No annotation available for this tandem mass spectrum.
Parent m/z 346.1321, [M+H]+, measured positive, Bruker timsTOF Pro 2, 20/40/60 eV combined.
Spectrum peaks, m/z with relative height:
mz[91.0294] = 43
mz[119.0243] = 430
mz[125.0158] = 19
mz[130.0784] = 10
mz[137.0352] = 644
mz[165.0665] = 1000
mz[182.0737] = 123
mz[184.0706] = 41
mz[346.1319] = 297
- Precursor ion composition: C18H21ClN3O2+
- Give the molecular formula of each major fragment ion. 165.0665 C8H9N2O2+; 137.0352 C6H5N2O2+; 119.0243 C6H3N2O+
- Give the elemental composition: C18H20ClN3O2
- Substructure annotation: urea; benzene ring; pyridine; aryl chloride
- What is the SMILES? CCn1cc(NC(=O)N2CC(Cc3ccccc3Cl)C2)ccc1=O
